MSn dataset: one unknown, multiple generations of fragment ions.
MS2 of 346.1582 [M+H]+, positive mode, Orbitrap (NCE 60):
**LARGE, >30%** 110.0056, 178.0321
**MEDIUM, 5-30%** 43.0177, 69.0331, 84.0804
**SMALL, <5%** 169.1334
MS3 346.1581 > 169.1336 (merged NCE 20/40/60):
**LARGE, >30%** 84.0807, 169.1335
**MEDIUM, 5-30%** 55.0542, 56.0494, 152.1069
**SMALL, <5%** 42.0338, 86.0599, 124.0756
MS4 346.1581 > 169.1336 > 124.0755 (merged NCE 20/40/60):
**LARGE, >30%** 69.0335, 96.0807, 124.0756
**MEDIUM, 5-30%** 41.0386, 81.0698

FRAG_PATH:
C18H24N3O2S+ -(C9H7NOS)-> C9H17N2O+ -(C2H7N)-> C7H10NO+
So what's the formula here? C18H23N3O2S
Candidate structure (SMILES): Cc1oc(-c2ccsc2)nc1CN1CCC(N2CCCC2=O)CC1
